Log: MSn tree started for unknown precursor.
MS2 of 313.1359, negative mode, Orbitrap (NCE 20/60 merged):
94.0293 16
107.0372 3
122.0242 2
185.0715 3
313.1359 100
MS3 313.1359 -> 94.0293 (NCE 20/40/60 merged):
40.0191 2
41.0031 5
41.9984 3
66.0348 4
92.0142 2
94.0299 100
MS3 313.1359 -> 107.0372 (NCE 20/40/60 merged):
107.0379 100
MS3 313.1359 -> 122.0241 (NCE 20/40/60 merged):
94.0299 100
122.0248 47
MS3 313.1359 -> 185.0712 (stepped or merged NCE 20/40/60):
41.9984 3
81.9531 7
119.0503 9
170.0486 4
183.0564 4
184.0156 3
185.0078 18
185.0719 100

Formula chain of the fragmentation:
C18H18FN2O2- -(C13H14FNO)-> C5H4NO-
C18H18FN2O2- -(C12H14FN)-> C6H4NO2-
C18H18FN2O2- -(C7H9FO)-> C11H9N2O-
1. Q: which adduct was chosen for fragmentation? [M-H]-
2. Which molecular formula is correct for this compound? C18H19FN2O2
3. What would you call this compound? 3-{4-[(4-fluorophenyl)methyl]piperidine-1-carbonyl}pyridin-2-ol
4. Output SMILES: O=C(c1ccc[nH]c1=O)N1CCC(Cc2ccc(F)cc2)CC1
